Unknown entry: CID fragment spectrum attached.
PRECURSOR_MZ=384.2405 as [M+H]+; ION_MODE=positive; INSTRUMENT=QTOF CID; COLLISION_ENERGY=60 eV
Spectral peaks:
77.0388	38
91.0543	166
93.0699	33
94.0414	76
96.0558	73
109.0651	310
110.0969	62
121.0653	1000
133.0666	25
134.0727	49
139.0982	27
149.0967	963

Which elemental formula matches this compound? C21H29N5O2
Molecular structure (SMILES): COc1ccc(C(C)(C)C(=O)N2CCC(N(C)Cc3nccc(N)n3)C2)cc1
